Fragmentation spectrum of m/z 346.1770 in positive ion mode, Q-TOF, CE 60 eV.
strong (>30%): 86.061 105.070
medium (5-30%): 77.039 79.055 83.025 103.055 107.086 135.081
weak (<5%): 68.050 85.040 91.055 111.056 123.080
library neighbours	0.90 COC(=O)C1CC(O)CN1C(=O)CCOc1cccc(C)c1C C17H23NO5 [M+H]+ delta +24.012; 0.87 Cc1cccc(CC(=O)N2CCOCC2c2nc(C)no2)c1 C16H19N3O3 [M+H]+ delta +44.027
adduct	[M+H]+
formula	C18H23N3O4
precursor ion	C18H24N3O4+
fragments	135.081 C9H11O+; 105.070 C8H9+; 103.055 C8H7+; 86.061 C4H8NO+; 79.055 C6H7+
name	3-(2,4-dimethylphenoxy)-1-[(2R,4R)-4-hydroxy-2-(3-methyl-1,2,4-oxadiazol-5-yl)pyrrolidin-1-yl]propan-1-one
smiles	Cc1ccc(OCCC(=O)N2CC(O)CC2c2nc(C)no2)c(C)c1
